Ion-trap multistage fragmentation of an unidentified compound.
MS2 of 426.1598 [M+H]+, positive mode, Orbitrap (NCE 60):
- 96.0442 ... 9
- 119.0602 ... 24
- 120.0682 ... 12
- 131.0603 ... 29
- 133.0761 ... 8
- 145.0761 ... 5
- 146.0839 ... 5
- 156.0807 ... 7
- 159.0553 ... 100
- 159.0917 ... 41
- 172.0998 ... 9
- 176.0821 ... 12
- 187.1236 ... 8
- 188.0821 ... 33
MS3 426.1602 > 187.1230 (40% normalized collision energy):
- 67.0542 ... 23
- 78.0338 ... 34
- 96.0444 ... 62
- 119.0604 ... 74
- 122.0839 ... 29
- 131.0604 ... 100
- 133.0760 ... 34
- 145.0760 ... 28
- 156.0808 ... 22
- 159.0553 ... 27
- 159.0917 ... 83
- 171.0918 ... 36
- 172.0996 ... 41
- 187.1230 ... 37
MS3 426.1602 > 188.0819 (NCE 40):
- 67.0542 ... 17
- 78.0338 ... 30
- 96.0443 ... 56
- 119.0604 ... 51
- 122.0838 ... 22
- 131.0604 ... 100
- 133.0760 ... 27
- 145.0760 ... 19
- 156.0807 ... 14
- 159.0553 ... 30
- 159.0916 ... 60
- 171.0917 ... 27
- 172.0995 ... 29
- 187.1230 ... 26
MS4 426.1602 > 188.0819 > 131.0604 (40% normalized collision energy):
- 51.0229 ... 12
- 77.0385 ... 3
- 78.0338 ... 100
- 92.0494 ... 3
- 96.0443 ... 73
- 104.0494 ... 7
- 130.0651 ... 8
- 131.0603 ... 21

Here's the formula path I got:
C21H24N5O3S+ -(C9H9N3O3S)-> C12H15N2+
C21H24N5O3S+ -(C11H14N2O2S)-> C10H10N3O+ -(C2H3NO)-> C8H7N2+
formula	C21H23N5O3S
smiles	Cc1nc2ccccn2c1C(=O)N1CCC(N2c3ccccc3N(C)S2(=O)=O)CC1
